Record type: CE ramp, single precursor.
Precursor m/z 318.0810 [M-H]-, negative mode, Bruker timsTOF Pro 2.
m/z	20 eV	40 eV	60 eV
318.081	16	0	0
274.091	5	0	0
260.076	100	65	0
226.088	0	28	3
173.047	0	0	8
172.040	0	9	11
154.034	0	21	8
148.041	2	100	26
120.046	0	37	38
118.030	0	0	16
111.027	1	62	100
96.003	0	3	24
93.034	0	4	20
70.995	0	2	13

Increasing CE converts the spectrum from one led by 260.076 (C14H14NO2S-) to one led by 111.027 (C6H7S-).
1. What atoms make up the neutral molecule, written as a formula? C16H17NO4S
2. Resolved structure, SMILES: Cc1scc(C(=O)NCc2cccc(OCC(=O)O)c2)c1C
